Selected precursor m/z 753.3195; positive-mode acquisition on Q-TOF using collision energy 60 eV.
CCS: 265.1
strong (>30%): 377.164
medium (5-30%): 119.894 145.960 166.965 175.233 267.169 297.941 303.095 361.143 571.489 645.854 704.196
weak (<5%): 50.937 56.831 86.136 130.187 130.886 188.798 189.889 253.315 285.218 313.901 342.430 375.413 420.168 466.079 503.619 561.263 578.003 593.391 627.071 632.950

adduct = [2M+H]+
neutral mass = 376.1569
formula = C18H24N4O3S
groups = amide, sulfone, primary amine, benzene ring, piperidine, pyrazole
name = 1-{1-[1-(2-methanesulfonylphenyl)-1H-pyrazole-4-carbonyl]-3-methylpiperidin-2-yl}methanamine
smiles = CC1CCCN(C(=O)c2cnn(-c3ccccc3S(C)(=O)=O)c2)C1CN
